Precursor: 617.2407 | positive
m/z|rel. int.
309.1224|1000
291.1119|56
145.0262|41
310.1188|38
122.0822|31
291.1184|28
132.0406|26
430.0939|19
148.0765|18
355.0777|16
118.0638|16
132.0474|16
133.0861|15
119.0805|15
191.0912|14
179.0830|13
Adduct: [2M+H]+
Formula: C18H16N2O3
Smiles: O=C(C)Nc1ccc(NC(=O)c2cc3ccccc3o2)cc1C
Instrument: Bruker timsTOF Pro 2
Collision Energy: stepped 20/40/60 eV
Ccs: 240.9
